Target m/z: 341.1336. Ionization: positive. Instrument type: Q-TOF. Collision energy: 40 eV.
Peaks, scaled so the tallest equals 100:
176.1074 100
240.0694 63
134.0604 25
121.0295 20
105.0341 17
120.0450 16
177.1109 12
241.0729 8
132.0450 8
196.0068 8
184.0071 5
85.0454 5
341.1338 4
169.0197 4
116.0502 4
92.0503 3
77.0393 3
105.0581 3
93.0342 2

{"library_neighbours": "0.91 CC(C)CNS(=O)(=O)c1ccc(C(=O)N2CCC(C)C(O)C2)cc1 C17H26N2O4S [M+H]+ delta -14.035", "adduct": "[M+H]+", "neutral_mass": "340.1257", "formula": "C16H21FN2O3S", "precursor_ion": "C16H22FN2O3S+", "fragments": "240.0694 C11H14NO3S+; 196.0068 C8H6NO3S+; 184.0071 C7H6NO3S+; 134.0604 C8H8NO+; 85.0454 C5H6F+", "groups": "amide; sulfonamide; benzene ring", "smiles": "CC(C)CNS(=O)(=O)c1ccc(C(=O)N2CCC=C(F)C2)cc1"}
